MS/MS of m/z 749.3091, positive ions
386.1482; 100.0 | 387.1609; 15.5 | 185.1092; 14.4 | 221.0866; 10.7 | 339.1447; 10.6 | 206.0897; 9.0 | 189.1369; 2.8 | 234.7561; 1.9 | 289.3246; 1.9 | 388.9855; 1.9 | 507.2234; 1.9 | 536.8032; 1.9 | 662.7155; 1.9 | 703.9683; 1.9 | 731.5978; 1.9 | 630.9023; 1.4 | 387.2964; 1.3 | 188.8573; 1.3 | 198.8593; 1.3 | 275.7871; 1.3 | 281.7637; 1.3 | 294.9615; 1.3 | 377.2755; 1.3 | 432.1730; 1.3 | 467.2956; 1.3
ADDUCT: [2M+Na]+
FORMULA: C18H22FN3O4
FRAGMENTS: 206.0897 C8H13N3NaO2+
SMILES: C1(c2nc(CC)no2)CC(O)CN1C(=O)CCc1cccc(OC)c1F
NAME: 1-[(2R,4S)-2-(3-ethyl-1,2,4-oxadiazol-5-yl)-4-hydroxypyrrolidin-1-yl]-3-(2-fluoro-3-methoxyphenyl)propan-1-one
INSTRUMENT: Bruker timsTOF Pro 2
COLLISION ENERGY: 60 eV
CCS: 249.7
